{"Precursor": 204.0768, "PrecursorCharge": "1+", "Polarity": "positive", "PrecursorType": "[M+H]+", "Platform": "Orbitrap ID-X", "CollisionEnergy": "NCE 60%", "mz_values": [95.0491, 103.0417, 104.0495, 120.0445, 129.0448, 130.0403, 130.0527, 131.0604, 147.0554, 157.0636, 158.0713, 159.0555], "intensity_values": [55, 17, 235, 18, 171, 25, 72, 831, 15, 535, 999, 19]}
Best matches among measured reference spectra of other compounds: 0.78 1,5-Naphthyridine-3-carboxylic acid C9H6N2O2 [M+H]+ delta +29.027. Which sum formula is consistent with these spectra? C10H9N3O2. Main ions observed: 158.0713 C9H8N3+, 157.0636 C9H7N3+, 131.0604 C8H7N2+. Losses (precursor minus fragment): CH2O2 (formic acid (or H2O + CO)) to 158.0713. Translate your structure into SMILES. O=C(O)CNc1ncnc2ccccc12.
